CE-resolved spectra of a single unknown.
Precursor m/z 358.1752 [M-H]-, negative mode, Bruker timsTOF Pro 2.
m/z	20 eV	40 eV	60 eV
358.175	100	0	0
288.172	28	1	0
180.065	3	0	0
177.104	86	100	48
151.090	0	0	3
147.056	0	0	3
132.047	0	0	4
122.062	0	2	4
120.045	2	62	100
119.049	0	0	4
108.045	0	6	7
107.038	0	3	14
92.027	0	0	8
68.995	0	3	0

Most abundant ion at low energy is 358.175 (C17H23F3N3O2-); at high energy it is 120.045 (C7H6NO-).
Peak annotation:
288.172 C16H22N3O2-; 120.045 C7H6NO-; 107.038 C6H5NO-
Assigned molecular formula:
C17H24F3N3O2
Structure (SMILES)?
CCC(C)C(NC(=O)N1CCN(c2cccc(O)c2)CC1)C(F)(F)F
Name:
4-(3-hydroxyphenyl)-N-(1,1,1-trifluoro-3-methylpentan-2-yl)piperazine-1-carboxamide
